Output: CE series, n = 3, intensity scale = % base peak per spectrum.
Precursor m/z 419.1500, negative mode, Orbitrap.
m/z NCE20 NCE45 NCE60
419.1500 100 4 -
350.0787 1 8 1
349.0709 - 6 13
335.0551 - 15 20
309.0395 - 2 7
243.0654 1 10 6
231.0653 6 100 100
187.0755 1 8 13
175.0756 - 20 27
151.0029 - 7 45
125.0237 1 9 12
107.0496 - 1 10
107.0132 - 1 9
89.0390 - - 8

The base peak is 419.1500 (C25H23O6-) when the collision energy is low and 231.0653 (C13H11O4-) when it is high.
Ion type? [M-H]-. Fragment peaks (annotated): 349.0709 C20H13O6-, 335.0551 C19H11O6-, 243.0654 C14H11O4-, 231.0653 C13H11O4-, 187.0755 C12H11O2-, 175.0756 C11H11O2-, 151.0029 C7H3O4-, 107.0496 C7H7O-. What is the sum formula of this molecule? C25H24O6. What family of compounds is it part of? Phenylpropanoids and polyketides / Flavonoids. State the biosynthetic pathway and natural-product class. Shikimates and Phenylpropanoids; Flavonoids. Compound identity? Kuwanon A. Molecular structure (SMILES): c12c(-c3oc4cc(O)cc(O)c4c(=O)c3CC=C(C)C)ccc(O)c1C=CC(C)(C)O2. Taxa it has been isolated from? Morus alba, Morus lhou.
